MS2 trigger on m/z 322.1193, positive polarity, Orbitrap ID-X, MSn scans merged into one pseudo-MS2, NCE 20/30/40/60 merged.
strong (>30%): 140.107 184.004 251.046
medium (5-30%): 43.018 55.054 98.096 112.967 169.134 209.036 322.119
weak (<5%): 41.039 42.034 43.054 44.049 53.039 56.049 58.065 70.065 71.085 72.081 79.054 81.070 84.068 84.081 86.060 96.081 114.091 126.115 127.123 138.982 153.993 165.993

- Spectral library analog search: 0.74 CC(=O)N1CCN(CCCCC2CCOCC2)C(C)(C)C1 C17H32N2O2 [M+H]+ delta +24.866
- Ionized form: [M+H]+
- Possible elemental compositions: C13H18F3N3OS (-0.8 ppm), C11H20F4NO3P (+1.0 ppm), C8H22ClFN5O3P (-3.9 ppm); 25 CHNOPSFCl formulas within 5 ppm
- Neutral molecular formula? C13H18F3N3OS
- 2D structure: CC(=O)N1CCN(Cc2ncc(C(F)(F)F)s2)C(C)(C)C1
